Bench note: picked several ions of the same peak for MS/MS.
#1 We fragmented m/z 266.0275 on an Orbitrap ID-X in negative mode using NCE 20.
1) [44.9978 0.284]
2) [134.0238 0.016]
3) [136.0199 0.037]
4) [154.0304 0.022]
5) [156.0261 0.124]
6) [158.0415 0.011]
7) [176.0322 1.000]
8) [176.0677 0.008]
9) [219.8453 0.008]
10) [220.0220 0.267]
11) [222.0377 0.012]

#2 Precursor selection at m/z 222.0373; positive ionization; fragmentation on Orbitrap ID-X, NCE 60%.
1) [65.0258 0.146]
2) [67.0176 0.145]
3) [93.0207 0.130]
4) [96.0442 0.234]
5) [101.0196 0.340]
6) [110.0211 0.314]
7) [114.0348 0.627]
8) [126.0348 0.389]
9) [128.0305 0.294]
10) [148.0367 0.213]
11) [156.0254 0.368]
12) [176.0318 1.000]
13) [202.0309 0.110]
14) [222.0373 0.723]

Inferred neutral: 221.0293 from 266.0275 as [M+HCOO]-, 221.0300 from 222.0373 as [M+H]+
1. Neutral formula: C8H6F3NO3
2. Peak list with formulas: from the [M+HCOO]- precursor, 220.0220 C8H5F3NO3-; 176.0322 C7H5F3NO-; 156.0261 C7H4F2NO-; 136.0199 C7H3FNO-; 44.9978 CHO2-
3. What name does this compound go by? 2-Oxo-1-(2,2,2-trifluoroethyl)-1,2-dihydropyridine-3-carboxylic acid
4. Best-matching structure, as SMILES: O=C(O)c1cccn(CC(F)(F)F)c1=O
